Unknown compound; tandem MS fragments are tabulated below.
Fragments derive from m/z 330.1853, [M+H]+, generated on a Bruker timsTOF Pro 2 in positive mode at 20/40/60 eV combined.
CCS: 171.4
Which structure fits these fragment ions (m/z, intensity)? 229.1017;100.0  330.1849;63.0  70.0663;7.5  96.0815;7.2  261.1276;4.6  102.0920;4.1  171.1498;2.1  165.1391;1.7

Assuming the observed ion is [M+H]+, M is 330.1853 - 1.0073 = 329.1780 Da.
Taking C15H27N3O3S from the 32 candidates at 10 ppm (+2.2 ppm error, RDBE 4).
Can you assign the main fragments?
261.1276 C11H21N2O3S+, loss of C4H7N
229.1017 C10H17N2O2S+, loss of C5H11NO
102.0920 C5H12NO+, loss of C10H16N2O2S
96.0815 C6H10N+, loss of C9H18N2O3S
70.0663 C4H8N+, loss of C11H20N2O3S; pyrrolinium (proline/pyrrolidine immonium)
Likely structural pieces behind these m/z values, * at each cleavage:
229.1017 *C1CCCN1S(=O)(=O)CC(C)(C)CC#N
102.0920 *C(=O)N(CC)CC
96.0815 *CC(C)(C)CC#N
70.0663 *N(CC)CC
The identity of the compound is CCN(CC)C(=O)C1CCCN1S(=O)(=O)CC(C)(C)CC#N, formula C15H27N3O3S.
Stereochemistry: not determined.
